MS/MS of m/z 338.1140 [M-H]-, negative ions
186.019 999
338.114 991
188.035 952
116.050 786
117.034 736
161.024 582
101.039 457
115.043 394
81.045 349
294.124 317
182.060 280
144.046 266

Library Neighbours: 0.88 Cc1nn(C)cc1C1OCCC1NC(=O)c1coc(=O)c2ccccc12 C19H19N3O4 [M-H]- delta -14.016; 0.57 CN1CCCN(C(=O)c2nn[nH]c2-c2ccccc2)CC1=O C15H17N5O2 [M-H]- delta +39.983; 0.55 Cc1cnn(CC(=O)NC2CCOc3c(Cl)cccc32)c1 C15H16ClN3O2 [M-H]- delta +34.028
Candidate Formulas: C18H17N3O4 (-1.9 ppm), C13H23ClFN3O2S (+8.6 ppm), C18H17F4NO (-9.9 ppm); 62 CHNOPSFCl formulas within 10 ppm
Formula: C18H17N3O4
Fragments: 294.124 C17H16N3O2-; 188.035 C10H6NO3-; 186.019 C10H4NO3-; 117.034 C8H5O-; 116.050 C8H6N-; 115.043 C8H5N-; 101.039 C8H5-; 81.045 C4H5N2-
Name: N-[(2S,3S)-2-(1-methyl-1H-pyrazol-5-yl)oxolan-3-yl]-1-oxo-1H-isochromene-4-carboxamide
Smiles: Cn1nccc1C1OCCC1NC(=O)c1coc(=O)c2ccccc12
Instrument: Bruker timsTOF Pro 2
Collision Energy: 40 eV
Ccs: 191.9
